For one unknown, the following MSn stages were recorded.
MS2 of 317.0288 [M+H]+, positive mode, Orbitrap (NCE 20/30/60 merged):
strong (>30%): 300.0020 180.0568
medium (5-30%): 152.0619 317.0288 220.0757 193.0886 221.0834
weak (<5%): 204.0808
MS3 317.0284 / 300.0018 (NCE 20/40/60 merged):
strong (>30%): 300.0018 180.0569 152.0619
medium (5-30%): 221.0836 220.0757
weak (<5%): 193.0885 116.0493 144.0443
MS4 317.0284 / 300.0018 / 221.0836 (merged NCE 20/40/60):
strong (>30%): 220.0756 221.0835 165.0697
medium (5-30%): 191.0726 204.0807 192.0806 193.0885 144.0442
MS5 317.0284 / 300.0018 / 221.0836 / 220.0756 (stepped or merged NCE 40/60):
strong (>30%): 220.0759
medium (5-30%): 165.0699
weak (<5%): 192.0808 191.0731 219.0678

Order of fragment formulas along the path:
C15H14BrN2O+, minus H3N gives C15H11BrNO+, minus Br gives C15H11NO+, minus H gives C15H10NO+
Question: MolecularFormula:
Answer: C15H13BrN2O
Question: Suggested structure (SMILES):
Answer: CC1(c2ccc(Br)cc2)NC(=O)c2ccccc2N1
Question: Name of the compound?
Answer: 2-(4-bromophenyl)-2-methyl-2,3-dihydro-4(1H)-quinazolinone
